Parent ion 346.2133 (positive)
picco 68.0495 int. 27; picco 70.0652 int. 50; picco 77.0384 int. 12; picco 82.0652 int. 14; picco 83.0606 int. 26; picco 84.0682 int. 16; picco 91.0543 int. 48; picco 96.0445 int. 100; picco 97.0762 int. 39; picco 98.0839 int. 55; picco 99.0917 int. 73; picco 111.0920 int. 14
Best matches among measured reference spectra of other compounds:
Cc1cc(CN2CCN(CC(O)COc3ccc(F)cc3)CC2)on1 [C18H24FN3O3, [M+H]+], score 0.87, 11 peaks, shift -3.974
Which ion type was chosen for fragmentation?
[M+H]+
Which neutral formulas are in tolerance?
C19H27N3O3 (+2.3 ppm), C17H29F2N3S (+2.9 ppm), C9H28FN9O2S (-3.0 ppm), C13H28N7O2P (+5.3 ppm), C14H27F4N3O2 (+6.0 ppm); 26 CHNOPSFCl formulas within 10 ppm
Candidate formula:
C19H27N3O3
Which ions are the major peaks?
99.0917 C5H11N2+, 98.0839 C5H10N2+, 97.0762 C5H9N2+, 96.0445 C5H6NO+, 91.0543 C7H7+, 83.0606 C4H7N2+, 70.0652 C4H8N+, 68.0495 C4H6N+
Name:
1-{4-[(3-methyl-1,2-oxazol-5-yl)methyl]piperazin-1-yl}-3-(4-methylphenoxy)propan-2-ol
Identify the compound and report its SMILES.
Cc1ccc(OCC(O)CN2CCN(Cc3cc(C)no3)CC2)cc1
Instrument:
Bruker timsTOF Pro 2
CE:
60 eV
Collision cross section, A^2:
184.6
